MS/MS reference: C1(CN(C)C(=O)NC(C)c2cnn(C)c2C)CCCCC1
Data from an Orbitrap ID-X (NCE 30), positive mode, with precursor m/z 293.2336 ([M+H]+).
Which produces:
peaks <- data.frame(moz = c(123.0916, 97.0759, 166.0975, 154.1225, 97.1011, 197.1648, 151.1116, 171.1492, 293.2332, 128.1433),
  relInt = c(100, 42, 28, 22, 19, 7, 4, 3, 3, 2),
  annotation = c("C7H11N2+", "C5H9N2+", "C8H12N3O+", "C9H16NO+", "C7H13+", "C11H21N2O+", NA, "C9H19N2O+", "C16H29N4O+", "C8H18N+"))
